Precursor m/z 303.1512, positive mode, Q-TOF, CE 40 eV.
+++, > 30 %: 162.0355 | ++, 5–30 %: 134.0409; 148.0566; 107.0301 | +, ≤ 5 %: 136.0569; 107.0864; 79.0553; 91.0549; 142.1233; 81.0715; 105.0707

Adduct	[M+H]+
Formula	C17H19FN2O2
Smiles	O=C(NCC12CCCC1OCC2)c1cc2c(F)cccc2[nH]1
